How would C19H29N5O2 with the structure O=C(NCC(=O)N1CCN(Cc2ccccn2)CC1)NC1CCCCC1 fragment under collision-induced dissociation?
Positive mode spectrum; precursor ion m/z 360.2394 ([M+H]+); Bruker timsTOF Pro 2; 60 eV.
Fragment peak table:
# m/e | Abund | annotation
178.134 | 100 | C10H16N3+
135.092 | 90 | C8H11N2+
99.092 | 76 | C5H11N2+
92.050 | 56 | C6H6N+
84.068 | 16 | C4H8N2+
121.076 | 15 | C7H9N2+
176.118 | 14 | C10H14N3+
70.066 | 14 | C4H8N+
80.050 | 13 | C5H6N+
98.060 | 12 | C5H8NO+
94.065 | 12 | C6H8N+
134.083 | 12 | C8H10N2+
85.076 | 11 | C4H9N2+
118.065 | 11 | C8H8N+
106.065 | 11 | C7H8N+
133.076 | 9 | C8H9N2+
CCS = 187.5
